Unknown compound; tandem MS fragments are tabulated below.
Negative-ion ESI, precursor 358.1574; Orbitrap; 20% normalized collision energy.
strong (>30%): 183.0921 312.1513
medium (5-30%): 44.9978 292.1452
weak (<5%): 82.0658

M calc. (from [M+HCOO]-): 358.1574 - 44.9982 = 313.1592 Da
formula_candidates=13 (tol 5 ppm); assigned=C18H20FN3O; error=+0.5 ppm; rdbe=10
Consistent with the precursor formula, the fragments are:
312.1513 C18H19FN3O-, loss of formic acid from the adduct (CH2O2)
292.1452 C18H18N3O-, loss of CH3FO2
183.0921 C12H11N2-, loss of C7H10FNO3
Q: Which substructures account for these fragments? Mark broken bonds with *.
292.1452 *C1(C)CC(NC(=O)Nc2ccc(-c3ccncc3)c(C)c2)C1
183.0921 *Nc1ccc(-c2ccncc2)c(C)c1
Formula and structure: C18H20FN3O; Cc1cc(NC(=O)NC2CC(C)(F)C2)ccc1-c1ccncc1
